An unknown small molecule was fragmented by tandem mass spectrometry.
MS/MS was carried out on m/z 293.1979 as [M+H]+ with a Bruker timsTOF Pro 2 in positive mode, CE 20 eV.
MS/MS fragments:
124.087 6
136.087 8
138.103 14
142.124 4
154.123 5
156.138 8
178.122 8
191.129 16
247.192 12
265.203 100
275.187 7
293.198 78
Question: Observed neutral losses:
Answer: CO (carbon monoxide) to 265.203
Question: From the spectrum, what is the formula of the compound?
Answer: C15H24N4O2
Question: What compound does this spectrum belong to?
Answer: 4-[(5,5-dimethyloxolan-2-yl)methyl]-1-(1-methyl-1H-pyrazol-4-yl)piperazin-2-one
Question: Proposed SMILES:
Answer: C(C1CCC(C)(C)O1)N1CCN(c2cnn(C)c2)C(=O)C1
